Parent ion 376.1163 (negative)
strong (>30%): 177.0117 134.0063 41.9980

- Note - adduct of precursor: [M-H]-
- Molecular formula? C18H23N3O2S2
- Fragment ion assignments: 41.9980 CNO-
- Any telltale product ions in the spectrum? 41.9980 = cyanate
- Can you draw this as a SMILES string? O=C(NCC1(N2CCOCC2)CCSCC1)c1ccc2ncsc2c1
- Instrument: Orbitrap ID-X
- CE: NCE 60
